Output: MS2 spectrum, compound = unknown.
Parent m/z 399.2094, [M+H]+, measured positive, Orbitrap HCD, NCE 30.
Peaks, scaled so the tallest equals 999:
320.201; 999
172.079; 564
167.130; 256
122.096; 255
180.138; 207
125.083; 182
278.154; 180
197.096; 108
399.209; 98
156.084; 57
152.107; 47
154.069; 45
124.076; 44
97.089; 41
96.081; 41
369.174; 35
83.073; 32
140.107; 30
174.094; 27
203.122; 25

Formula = C23H30N2O2S
Smiles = CN=S1(=O)CCCC2(CCCN2C(=O)CCCc2ccc3ccccc3c2)C1
